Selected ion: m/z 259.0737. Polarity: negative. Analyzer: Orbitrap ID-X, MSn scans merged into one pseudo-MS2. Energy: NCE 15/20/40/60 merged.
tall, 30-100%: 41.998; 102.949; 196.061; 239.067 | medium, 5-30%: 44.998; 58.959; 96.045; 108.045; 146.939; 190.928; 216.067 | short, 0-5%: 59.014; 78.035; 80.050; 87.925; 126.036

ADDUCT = [M-H]-
NEUTRAL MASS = 260.0808
FORMULA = C10H13FN2O5
PRECURSOR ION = C10H12FN2O5-
NEUTRAL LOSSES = FH (hydrogen fluoride) to 239.067
DIAGNOSTIC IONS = 41.998 = cyanate
CLASS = Nucleosides, nucleotides, and analogues > Pyrimidine nucleosides > Pyrimidine 2-deoxyribonucleosides
GROUPS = alcohol; pyrimidine
SMILES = CC1(F)C(O)C(CO)OC1n1ccc(=O)[nH]c1=O
